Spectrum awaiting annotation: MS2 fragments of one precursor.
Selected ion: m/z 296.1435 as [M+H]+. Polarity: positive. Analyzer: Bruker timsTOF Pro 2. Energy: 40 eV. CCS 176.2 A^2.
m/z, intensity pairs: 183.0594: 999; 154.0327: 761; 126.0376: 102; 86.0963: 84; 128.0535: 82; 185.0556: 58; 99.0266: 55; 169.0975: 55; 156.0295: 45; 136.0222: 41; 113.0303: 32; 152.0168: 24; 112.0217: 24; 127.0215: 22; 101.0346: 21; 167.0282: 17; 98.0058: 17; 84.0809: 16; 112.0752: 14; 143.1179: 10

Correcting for [M+H]+, the parent compound comes out at 296.1435 - 1.0073 = 295.1362 Da.
Even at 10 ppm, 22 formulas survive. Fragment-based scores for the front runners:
C14H21N3O2S +2.6 ppm, 95%
C13H23ClFNO3 +4.0 ppm, 45%
C12H23FNO4P +4.6 ppm, 45%
C9H22ClN7S +5.5 ppm, 93%
C11H19F2N3O4 +6.3 ppm, 49%
Although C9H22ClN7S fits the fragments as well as C14H21N3O2S does, the formula is C14H21N3O2S (+2.6 ppm, RDBE 6).
Assigned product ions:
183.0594 C8H11N2OS+, loss of C6H11NO
169.0975 C8H13N2O2+, loss of C6H9NS
154.0327 C7H8NOS+, loss of C7H14N2O
136.0222 C7H6NS+, loss of C7H16N2O2
128.0535 C6H10NS+, loss of C8H12N2O2
126.0376 C6H8NS+, loss of C8H14N2O2
86.0963 C5H12N+, loss of C9H10N2O2S
Pieces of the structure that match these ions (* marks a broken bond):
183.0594 *CNC(=O)c1scnc1C(C)C
169.0975 *C(=O)NCC(=O)N1CCCCC1
154.0327 *C(=O)c1scnc1C(C)C
128.0535 *c1scnc1C(C)C
These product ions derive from CC(C)c1ncsc1C(=O)NCC(=O)N1CCCCC1, molecular formula C14H21N3O2S.
